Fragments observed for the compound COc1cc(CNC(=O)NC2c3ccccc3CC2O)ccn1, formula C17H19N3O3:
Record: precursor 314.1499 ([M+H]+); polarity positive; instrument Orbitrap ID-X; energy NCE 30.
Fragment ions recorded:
133.0648,18(C9H9O+)  165.0659,100(C8H9N2O2+)  181.0846,2(C8H11N3O2+)  182.0926,8(C8H12N3O2+)  314.1499,4(C17H20N3O3+)
